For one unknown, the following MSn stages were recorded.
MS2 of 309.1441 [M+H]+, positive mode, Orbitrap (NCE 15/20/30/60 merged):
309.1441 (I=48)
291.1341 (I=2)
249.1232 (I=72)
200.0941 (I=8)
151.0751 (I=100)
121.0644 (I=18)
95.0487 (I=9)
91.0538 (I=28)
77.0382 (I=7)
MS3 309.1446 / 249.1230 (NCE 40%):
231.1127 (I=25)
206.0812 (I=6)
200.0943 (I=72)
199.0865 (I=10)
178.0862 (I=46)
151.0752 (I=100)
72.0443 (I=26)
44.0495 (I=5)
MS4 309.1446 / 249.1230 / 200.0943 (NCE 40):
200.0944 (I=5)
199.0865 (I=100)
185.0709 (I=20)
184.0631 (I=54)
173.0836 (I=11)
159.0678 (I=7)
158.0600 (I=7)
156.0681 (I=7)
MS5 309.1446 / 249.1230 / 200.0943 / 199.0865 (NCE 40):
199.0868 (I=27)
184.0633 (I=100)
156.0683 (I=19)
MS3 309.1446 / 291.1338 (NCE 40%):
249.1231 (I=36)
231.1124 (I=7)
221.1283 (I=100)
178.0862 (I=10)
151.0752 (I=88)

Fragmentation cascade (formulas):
C15H21N2O5+, minus C2H4O2 gives C13H17N2O3+, minus CH5O2 gives C12H12N2O+, minus H gives C12H11N2O+
C15H21N2O5+, minus H2O gives C15H19N2O4+
What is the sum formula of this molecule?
C15H20N2O5
Report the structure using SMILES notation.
COc1cc(CN2CCNC(=O)C2CC(=O)O)cc(OC)c1
